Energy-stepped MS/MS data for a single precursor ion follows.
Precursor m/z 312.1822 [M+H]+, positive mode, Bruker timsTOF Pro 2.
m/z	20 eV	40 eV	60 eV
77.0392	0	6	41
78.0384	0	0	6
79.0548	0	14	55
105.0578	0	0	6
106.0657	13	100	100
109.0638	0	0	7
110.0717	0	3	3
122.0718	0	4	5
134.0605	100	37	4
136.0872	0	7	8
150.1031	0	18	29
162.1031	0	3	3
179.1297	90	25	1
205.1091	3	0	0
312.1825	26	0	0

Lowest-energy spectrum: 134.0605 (C8H8NO+) on top. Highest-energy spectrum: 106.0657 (C7H8N+) on top.
Formula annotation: C17H21N5O. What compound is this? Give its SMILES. Nc1nccc(C2CCCN(C(=O)c3cc[nH]c3C3CC3)C2)n1.
